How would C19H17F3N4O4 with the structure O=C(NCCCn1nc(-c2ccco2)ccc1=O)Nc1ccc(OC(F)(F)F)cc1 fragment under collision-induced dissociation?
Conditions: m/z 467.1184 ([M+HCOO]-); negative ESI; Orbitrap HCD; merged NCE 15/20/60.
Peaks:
176.0320 / 100,
84.9901 / 60 CF3O-,
421.1123 / 43 C19H16F3N4O4-,
161.0349 / 21 C8H5N2O2-,
44.9977 / 10,
110.0407 / 7
